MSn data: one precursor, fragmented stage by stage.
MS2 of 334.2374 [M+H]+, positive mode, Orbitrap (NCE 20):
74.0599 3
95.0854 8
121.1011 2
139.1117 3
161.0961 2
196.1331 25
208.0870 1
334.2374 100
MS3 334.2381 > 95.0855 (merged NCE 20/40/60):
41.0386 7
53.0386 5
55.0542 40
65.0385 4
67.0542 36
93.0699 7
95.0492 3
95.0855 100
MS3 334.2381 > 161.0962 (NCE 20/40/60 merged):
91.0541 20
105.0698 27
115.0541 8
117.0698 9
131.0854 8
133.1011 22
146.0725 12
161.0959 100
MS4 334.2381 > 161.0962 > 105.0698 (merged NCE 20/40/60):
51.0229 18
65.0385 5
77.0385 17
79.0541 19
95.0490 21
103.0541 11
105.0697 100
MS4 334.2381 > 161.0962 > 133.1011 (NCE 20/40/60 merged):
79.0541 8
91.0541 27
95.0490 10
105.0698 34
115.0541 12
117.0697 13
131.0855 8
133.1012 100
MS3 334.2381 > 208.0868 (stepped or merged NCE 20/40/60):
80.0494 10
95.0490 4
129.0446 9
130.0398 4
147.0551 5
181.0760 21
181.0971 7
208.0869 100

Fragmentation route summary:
C20H32NO3+ -(C13H21NO3)-> C7H11+
C20H32NO3+ -(C9H19NO2)-> C11H13O+ -(C3H4O)-> C8H9+
C20H32NO3+ -(C9H19NO2)-> C11H13O+ -(CO)-> C10H13+
FORMULA: C20H31NO3
SMILES: Cc1cccc(C)c1OCC(O)CNC1CCCC12CCOCC2
